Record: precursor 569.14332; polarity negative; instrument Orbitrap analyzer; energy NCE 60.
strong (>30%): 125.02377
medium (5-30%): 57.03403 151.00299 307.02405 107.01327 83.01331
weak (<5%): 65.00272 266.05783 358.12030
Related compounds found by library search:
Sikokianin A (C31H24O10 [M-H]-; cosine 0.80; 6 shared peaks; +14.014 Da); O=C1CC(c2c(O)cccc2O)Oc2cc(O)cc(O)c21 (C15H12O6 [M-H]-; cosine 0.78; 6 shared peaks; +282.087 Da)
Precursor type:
[M-H]-
What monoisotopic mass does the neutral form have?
570.1526
Molecular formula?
C32H26O10
How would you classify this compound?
Biflavonoids and polyflavonoids
Present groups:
ketone; phenol; methoxy; benzene ring
Structure, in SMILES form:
COc1ccc(C2Oc3cc(O)cc(O)c3C(=O)C2C2C(=O)c3c(O)cc(O)cc3OC2c2ccc(OC)cc2)cc1
Compound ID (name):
(-)-CHAMAEJASMENIN B
